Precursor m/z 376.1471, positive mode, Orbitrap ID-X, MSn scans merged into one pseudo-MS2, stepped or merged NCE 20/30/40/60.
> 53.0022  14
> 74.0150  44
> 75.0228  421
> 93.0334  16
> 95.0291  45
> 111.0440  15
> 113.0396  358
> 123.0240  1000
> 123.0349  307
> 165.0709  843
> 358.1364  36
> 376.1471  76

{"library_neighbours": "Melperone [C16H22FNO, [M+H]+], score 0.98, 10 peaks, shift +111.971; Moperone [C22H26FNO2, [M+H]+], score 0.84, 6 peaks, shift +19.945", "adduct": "[M+H]+", "formula": "C21H23ClFNO2", "fragments": "165.0709 C10H10FO+; 123.0240 C7H4FO+; 95.0291 C6H4F+; 75.0228 C6H3+; 74.0150 C6H2+", "rdbe": "10", "smiles": "O=C(CCCN1CCC(O)(c2ccc(Cl)cc2)CC1)c1ccc(F)cc1", "name": "haloperidol"}
